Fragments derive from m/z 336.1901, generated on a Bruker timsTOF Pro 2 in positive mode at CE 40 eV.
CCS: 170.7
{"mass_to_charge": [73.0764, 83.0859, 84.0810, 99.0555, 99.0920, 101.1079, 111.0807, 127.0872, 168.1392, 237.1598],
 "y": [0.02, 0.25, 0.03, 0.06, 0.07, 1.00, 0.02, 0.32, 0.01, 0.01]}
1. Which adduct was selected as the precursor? [M+H]+
2. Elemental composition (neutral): C15H24F3N3O2
3. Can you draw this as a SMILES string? O=C(CC1CCCC1)N1CCCN(C(=O)NCC(F)(F)F)CC1
